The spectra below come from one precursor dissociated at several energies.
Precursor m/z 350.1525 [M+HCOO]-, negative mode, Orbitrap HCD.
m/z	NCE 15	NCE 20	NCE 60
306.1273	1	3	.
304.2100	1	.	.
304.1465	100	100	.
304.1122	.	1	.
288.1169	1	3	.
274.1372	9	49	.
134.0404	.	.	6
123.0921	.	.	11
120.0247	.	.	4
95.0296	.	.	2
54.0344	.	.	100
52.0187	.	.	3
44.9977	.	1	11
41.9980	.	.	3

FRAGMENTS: 304.1465 C16H19FN3O2-, 274.1372 C15H17FN3O-, 123.0921 C7H11N2-
FORMULA: C16H20FN3O2
SMILES: CC(C)c1cc(C(=O)NC(CO)c2ccc(F)cc2)n(C)n1
